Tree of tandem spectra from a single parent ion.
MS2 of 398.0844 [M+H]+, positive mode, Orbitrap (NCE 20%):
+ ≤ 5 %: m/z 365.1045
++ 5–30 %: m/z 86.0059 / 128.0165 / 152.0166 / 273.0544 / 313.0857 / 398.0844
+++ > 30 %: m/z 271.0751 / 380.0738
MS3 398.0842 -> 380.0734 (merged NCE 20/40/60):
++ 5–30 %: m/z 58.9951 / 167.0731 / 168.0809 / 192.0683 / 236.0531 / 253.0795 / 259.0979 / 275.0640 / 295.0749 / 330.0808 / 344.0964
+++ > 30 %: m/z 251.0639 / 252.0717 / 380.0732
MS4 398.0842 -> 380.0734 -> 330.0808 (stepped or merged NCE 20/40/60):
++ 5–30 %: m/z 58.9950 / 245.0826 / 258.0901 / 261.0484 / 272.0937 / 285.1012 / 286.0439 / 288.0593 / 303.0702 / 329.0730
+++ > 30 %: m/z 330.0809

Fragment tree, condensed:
C19H17ClN5OS+ -(H2O)-> C19H15ClN5S+ -(CH3Cl)-> C18H12N5S+
1. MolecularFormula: C19H16ClN5OS
2. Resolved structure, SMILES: CC(O)(C#Cc1ccc2c(c1)N(c1nc(N)ncc1Cl)CC2)c1nccs1
